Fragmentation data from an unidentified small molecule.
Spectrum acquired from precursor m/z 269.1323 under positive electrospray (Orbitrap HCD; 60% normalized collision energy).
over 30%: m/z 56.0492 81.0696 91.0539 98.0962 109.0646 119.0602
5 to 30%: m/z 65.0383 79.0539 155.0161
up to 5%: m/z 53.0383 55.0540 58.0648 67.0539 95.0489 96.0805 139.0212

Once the [M+H]+ adduct is accounted for, M = 269.1323 - 1.0073 = 268.1250 Da.
Of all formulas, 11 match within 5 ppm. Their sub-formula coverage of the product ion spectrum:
C11H14F2N6 +0.8 ppm, 89%
C13H20N2O2S +1.8 ppm, 100%
C18H17FO -4.9 ppm, 63%
A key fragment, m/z 139.0212, matches C7H7OS+ derived from C13H20N2O2S and has no counterpart in C11H14F2N6.
Best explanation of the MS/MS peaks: C13H20N2O2S (+1.8 ppm, RDBE 5).
Main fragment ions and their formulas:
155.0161 C7H7O2S+, loss of C6H14N2
98.0962 C6H12N+, loss of C7H9NO2S
91.0539 C7H7+, loss of C6H14N2O2S
81.0696 C6H9+, loss of C7H12N2O2S
79.0539 C6H7+, loss of C7H14N2O2S
65.0383 C5H5+, loss of C8H16N2O2S
56.0492 C3H6N+, loss of C10H15NO2S
Fragments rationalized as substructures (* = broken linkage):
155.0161 *S(=O)(=O)c1ccc(C)cc1
98.0962 *C1CCCCC1N
91.0539 *c1ccc(C)cc1
81.0696 *C1CCCCC1*
Output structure Cc1ccc(S(=O)(=O)NC2CCCCC2N)cc1, formula C13H20N2O2S.
